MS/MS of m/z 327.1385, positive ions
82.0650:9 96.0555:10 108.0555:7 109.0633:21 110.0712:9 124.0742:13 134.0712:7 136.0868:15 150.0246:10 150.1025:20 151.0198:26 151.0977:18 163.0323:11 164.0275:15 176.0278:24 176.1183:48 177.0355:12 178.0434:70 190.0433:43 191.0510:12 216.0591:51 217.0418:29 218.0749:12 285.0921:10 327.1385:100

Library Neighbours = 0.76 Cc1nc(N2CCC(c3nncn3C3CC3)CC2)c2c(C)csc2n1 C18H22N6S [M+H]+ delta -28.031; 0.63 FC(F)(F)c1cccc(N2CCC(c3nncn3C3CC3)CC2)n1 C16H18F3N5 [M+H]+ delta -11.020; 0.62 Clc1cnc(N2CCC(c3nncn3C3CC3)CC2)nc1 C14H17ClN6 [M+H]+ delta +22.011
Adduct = [M+H]+
Formula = C16H18N6S
Smiles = c1nc(N2CCC(c3nncn3C3CC3)CC2)c2ccsc2n1
Instrument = Orbitrap ID-X
Collision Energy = NCE 45
